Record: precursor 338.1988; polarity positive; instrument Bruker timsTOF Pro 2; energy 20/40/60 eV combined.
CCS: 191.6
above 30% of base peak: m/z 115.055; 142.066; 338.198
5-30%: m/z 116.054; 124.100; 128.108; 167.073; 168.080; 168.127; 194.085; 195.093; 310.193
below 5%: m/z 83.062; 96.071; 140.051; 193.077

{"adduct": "[M+H]+", "precursor_ion": "C19H24N5O+", "fragments": "142.066 C10H8N+, 140.051 C10H6N+, 128.108 C7H14NO+", "formula": "C19H23N5O", "smiles": "CC1CN(Cc2cn(Cc3cnc4ccccc4c3)nn2)CC(C)O1"}
